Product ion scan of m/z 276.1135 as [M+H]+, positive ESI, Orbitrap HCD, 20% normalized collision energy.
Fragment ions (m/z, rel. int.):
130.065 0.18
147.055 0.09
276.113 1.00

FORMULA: C17H13N3O
FRAGMENTS: 147.055 C8H7N2O+, 130.065 C9H8N+
RDBE: 13
GROUPS: lactam, benzene ring, pyridine, indole
SMILES: c1cccc2c(C=C3C(=O)Nc4cccnc43)cn(C)c12
